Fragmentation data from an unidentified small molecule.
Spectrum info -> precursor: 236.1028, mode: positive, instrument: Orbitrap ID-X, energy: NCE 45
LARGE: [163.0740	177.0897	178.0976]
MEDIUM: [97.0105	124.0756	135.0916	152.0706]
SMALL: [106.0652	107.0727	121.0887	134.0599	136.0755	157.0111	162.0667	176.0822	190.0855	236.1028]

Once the [M+H]+ adduct is accounted for, M = 236.1028 - 1.0073 = 235.0955 Da.
There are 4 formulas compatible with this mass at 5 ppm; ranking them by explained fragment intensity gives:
C11H13N3O3 -0.7 ppm, 95%
C6H14ClN7O +2.9 ppm, 63%
C9H15F2N3S +0.2 ppm, 9%
C6H13F4N3O2 +4.8 ppm, 0%
Selected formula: C11H13N3O3 (error -0.7 ppm, RDBE 7).
Breaking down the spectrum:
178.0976 C9H12N3O+, loss of C2H2O2
177.0897 C9H11N3O+, loss of C2H3O2
163.0740 C8H9N3O+, loss of C3H5O2
We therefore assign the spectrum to Cc1cc(C)c2c(OCC(=O)O)nn(C)c2n1, a compound of formula C11H13N3O3.
